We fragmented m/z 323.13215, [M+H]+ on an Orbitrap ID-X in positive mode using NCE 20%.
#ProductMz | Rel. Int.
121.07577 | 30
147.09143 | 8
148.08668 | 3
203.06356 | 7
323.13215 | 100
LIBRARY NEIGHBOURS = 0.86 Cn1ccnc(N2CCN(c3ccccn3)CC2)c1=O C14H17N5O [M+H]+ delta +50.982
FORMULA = C18H18N4S
PRECURSOR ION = C18H19N4S+
FRAGMENTS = 203.06356 C11H11N2S+; 147.09143 C9H11N2+; 121.07577 C7H9N2+
SMILES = c1ccc(-c2csc(N3CCN(c4ccccn4)CC3)n2)cc1
